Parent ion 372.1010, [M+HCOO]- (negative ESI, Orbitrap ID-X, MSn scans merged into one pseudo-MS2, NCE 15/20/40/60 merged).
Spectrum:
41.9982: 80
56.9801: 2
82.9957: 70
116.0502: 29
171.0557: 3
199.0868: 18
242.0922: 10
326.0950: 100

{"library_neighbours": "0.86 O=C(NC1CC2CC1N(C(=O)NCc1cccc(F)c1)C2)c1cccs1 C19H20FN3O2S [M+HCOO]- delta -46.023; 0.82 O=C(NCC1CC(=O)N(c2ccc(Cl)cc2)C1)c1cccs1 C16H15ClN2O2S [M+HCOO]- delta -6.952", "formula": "C17H17N3O2S", "fragments": "326.0950 C17H16N3O2S-; 82.9957 C4H3S-; 41.9982 CNO-", "rdbe": "11", "groups": "amide, benzene ring, indole, thiophene", "smiles": "O=C(NCCCNC(=O)c1cccs1)c1cc2ccccc2[nH]1", "name": "N-{3-[(thiophen-2-ylcarbonyl)amino]propyl}-1H-indole-2-carboxamide"}
